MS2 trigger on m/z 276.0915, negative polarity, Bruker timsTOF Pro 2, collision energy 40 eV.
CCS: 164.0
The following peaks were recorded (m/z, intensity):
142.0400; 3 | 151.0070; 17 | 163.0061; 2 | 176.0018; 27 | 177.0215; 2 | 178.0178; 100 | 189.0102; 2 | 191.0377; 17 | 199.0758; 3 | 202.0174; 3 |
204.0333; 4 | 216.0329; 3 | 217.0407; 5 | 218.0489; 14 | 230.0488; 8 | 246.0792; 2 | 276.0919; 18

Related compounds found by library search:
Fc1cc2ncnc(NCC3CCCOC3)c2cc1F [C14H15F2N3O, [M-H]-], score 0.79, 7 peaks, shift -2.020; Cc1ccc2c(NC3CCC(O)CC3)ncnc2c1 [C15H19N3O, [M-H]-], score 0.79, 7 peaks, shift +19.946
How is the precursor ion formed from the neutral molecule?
[M-H]-
Proposed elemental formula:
C14H16ClN3O
Annotate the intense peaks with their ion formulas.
230.0488 C12H9ClN3-; 218.0489 C11H9ClN3-; 204.0333 C10H7ClN3-; 199.0758 C11H9N3O-; 191.0377 C10H8ClN2-; 178.0178 C8H5ClN3-; 176.0018 C8H3ClN3-; 142.0400 C8H4N3-
What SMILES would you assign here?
Clc1ccc2c(NC3CCCOCC3)ncnc2c1
